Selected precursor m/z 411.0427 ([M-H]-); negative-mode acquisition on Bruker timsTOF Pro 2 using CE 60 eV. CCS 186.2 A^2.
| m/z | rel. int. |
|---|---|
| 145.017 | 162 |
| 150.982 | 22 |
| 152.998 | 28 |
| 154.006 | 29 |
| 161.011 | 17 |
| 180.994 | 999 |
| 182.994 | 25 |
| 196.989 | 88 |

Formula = C17H17ClN2O6S
Groups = lactam; sulfonamide; benzene ring; morpholine; furan; aryl chloride
Name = 6-chloro-7-{[3-(5-methylfuran-2-yl)morpholin-4-yl]sulfonyl}-3,4-dihydro-2H-1,4-benzoxazin-3-one
Smiles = Cc1ccc(C2COCCN2S(=O)(=O)c2cc3c(cc2Cl)NC(=O)CO3)o1
